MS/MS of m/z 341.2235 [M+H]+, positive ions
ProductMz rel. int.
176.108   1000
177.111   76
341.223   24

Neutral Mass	340.2151
Formula	C21H28N2O2
Precursor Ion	C21H29N2O2+
Groups	secondary amine, aniline nitrogen, benzene ring, morpholine
Smiles	CCOC(CNCc1ccccc1N1CCOCC1)c1ccccc1
Instrument	Bruker timsTOF Pro 2
Collision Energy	20 eV
Ccs	181.5
